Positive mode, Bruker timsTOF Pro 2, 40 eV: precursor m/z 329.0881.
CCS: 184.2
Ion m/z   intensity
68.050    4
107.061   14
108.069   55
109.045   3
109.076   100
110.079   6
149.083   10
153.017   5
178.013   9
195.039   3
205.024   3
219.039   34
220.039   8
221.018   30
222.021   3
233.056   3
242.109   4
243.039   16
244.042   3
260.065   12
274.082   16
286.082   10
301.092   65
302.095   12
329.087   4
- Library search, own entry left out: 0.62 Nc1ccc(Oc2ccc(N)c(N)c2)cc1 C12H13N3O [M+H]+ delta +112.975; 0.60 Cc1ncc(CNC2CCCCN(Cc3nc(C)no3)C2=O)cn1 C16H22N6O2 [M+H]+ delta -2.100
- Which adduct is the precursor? [M+H]+
- Possible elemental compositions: C16H13FN4OS (+4.3 ppm), C20H15ClF2 (-6.7 ppm), C14H23Cl2FOS (-6.8 ppm); 82 CHNOPSFCl formulas within 10 ppm
- Molecular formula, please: C16H13FN4OS
- Observed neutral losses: CO (carbon monoxide) to 301.092
- Compound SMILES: Cc1cc(C(=O)Nc2nc(-c3cccc(F)c3)cs2)nc(C)n1
